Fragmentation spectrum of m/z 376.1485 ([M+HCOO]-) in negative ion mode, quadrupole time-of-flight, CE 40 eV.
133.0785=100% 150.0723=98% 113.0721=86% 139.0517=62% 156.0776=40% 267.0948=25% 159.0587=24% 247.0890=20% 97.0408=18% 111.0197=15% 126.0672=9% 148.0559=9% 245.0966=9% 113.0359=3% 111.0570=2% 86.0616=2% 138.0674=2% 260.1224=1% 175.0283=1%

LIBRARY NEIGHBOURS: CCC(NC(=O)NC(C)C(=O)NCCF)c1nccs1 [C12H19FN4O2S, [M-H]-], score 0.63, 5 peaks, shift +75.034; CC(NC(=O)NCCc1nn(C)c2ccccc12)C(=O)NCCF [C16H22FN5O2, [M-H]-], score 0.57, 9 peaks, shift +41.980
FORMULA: C15H20F3N3O2
FRAGMENTS: 150.0723 C9H9FN-, 133.0785 C5H10FN2O-, 113.0721 C5H9N2O-
NAME: 2-({[2-(2,4-difluorophenyl)propyl]carbamoyl}amino)-N-(2-fluoroethyl)propanamide
SMILES: C(C)(NC(=O)NCC(C)c1ccc(F)cc1F)C(=O)NCCF
